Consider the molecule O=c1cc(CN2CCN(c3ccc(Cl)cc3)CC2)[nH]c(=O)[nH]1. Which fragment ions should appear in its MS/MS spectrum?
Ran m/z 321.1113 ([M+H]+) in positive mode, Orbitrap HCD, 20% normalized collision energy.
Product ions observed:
321.112 999 C15H18ClN4O2+
196.076 163
154.042 127 C8H9ClN+
188.973 71
194.093 60 C9H12N3O2+
304.085 59 C15H15ClN3O2+
194.061 54
168.077 29 C7H10N3O2+
209.084 25 C11H14ClN2+
151.050 25 C7H7N2O2+
262.075 22
